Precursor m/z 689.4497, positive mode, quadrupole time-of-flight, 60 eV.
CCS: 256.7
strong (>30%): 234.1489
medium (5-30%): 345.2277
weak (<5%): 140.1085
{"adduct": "[2M+H]+", "neutral_mass": "344.2212", "fragments": "345.2277 C19H29N4O2+; 234.1489 C14H20NO2+", "formula": "C19H28N4O2", "rdbe": "8", "smiles": "n1nc(C)n(CC)c1CN1CC(COc2ccccc2)OC(C)(C)C1"}
